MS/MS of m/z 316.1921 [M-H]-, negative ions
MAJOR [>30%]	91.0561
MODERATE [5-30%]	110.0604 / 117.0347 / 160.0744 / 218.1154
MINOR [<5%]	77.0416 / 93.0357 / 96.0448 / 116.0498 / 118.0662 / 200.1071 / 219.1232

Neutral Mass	317.1991
Formula	C19H27NO3
Smiles	O=C(CC1(O)CCCCC1)NC1(c2ccccc2)CCOCC1
Instrument	Bruker timsTOF Pro 2
Collision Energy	40 eV
Ccs	178.3
